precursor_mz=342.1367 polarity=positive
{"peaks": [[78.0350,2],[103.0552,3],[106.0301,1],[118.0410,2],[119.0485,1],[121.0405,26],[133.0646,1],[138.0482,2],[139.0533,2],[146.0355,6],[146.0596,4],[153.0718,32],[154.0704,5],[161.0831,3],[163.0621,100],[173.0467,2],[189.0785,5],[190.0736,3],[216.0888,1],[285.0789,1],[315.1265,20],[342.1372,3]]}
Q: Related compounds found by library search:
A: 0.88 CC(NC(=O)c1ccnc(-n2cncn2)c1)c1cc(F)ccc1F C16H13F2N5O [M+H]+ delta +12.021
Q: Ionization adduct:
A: [M+H]+
Q: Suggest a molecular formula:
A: C17H16FN5O2
Q: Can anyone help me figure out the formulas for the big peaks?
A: 153.0718 C9H10FO+, 146.0596 C9H8NO+
Q: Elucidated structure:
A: COc1cccc(F)c1C(C)NC(=O)c1ccnc(-n2cncn2)c1
Q: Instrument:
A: Bruker timsTOF Pro 2
Q: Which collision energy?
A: 40 eV
Q: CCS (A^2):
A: 192.7
